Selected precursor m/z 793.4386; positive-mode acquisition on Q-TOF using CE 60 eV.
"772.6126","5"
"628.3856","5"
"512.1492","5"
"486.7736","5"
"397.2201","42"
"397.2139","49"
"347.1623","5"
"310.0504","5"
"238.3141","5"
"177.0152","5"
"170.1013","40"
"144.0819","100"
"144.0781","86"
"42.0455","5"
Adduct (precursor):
[2M+H]+
Formula:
C22H28N4O3
Molecular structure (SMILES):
Cc1cn(CC(=O)N(CCNC(=O)C2CCC(=O)N2C)C2CC2)c2ccccc12
Q: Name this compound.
N-cyclopropyl-2-(3-methyl-1H-indol-1-yl)-N-(2-{[(2S)-1-methyl-5-oxopyrrolidin-2-yl]formamido}ethyl)acetamide
